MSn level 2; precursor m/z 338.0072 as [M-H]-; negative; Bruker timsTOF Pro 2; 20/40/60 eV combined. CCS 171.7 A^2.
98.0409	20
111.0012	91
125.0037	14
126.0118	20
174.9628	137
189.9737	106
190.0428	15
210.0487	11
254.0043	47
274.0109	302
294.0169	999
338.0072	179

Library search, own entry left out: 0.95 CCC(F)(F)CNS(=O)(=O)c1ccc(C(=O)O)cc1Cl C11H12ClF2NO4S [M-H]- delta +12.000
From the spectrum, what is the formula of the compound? C12H12ClF2NO4S
Elemental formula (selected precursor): C12H11ClF2NO4S-
Exercise: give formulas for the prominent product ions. 294.0169 C11H11ClF2NO2S-; 274.0109 C11H10ClFNO2S-; 174.9628 C6H4ClO2S-
Losses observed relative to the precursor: CO2 (carbon dioxide) to 294.0169
Detected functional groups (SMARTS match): carboxylic acid; sulfonamide; benzene ring; aryl chloride
Enter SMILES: O=C(O)c1ccc(S(=O)(=O)NC2CCCC2(F)F)c(Cl)c1
